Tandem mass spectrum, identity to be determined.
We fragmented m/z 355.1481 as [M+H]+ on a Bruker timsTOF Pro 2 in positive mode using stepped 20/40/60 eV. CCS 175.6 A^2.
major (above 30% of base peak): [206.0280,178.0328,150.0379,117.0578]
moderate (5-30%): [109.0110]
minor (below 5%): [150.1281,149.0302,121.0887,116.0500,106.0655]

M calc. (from [M+H]+): 355.1481 - 1.0073 = 354.1408 Da
Taking C20H22N2O2S from the 80 candidates at 10 ppm (+1.8 ppm error, RDBE 11).
MS2 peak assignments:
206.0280 C10H8NO2S+, loss of C10H15N
178.0328 C9H8NOS+, loss of C11H15NO
150.0379 C8H8NS+, loss of C12H15NO2
117.0578 C8H7N+, loss of C12H16NO2S
109.0110 C6H5S+, loss of C14H18N2O2
Substructures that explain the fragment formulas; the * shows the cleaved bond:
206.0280 *C(=O)CN1C(=O)CSc2ccccc21
178.0328 *CN1C(=O)CSc2ccccc21
117.0578 *N(*)c1cc(C)ccc1C
109.0110 *Sc1ccccc1*
ID: CCN(C(=O)CN1C(=O)CSc2ccccc21)c1cc(C)ccc1C  FORMULA: C20H22N2O2S
